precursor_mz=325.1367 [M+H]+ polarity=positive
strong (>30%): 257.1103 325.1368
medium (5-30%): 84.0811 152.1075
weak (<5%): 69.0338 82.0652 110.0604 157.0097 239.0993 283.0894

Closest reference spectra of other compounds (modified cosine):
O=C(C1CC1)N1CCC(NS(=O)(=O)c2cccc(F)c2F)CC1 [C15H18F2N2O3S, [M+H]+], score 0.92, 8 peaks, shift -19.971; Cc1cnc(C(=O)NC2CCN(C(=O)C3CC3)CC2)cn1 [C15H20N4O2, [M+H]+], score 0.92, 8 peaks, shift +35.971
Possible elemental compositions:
C16H18F2N2O3 (+2.7 ppm), C20H21O2P (+4.6 ppm), C13H25ClN2O3S (+6.1 ppm); 50 CHNOPSFCl formulas within 10 ppm
Formula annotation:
C16H18F2N2O3
Structural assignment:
c1(F)c(O)ccc(F)c1C(=O)NC1CCN(C(=O)C2CC2)CC1
Which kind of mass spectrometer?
Bruker timsTOF Pro 2
Collision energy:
20 eV
CCS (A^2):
172.4
